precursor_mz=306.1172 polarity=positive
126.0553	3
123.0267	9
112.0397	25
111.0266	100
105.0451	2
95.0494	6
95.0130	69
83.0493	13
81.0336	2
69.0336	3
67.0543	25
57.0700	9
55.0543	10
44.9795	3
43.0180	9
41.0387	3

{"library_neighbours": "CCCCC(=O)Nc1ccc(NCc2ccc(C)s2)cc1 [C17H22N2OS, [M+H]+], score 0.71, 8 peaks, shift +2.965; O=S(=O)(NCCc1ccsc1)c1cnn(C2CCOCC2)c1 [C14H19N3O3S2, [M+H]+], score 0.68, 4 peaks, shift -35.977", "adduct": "[M+H]+", "candidate_formulas": "C13H20FNO4S (+0.7 ppm), C10H21F2NO5S (-3.0 ppm), C14H13F2N5O (+3.6 ppm), C14H16FN5S (-3.7 ppm), C16H19NO3S (+4.5 ppm); 18 CHNOPSFCl formulas within 5 ppm", "formula": "C16H19NO3S", "precursor_ion": "C16H20NO3S+", "fragments": "112.0397 C5H6NO2+; 111.0266 C6H7S+; 95.0130 C5H3O2+", "diagnostic_ions": "57.0700 = butyl cation", "groups": "amide; furan; thiophene", "smiles": "O=C(c1ccco1)N(CCc1cccs1)C1CCOCC1", "instrument": "Orbitrap ID-X", "collision_energy": "NCE 60"}
